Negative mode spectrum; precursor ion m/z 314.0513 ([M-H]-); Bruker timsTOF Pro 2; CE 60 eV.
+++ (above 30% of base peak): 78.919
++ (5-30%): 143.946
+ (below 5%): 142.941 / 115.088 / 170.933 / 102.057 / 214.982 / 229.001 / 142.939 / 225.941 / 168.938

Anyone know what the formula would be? C12H18BrN3O2. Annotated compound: 2-[1-(4-bromo-1H-pyrrol-2-yl)-N-ethylformamido]-N-(propan-2-yl)acetamide. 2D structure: CCN(CC(=O)NC(C)C)C(=O)c1cc(Br)c[nH]1.
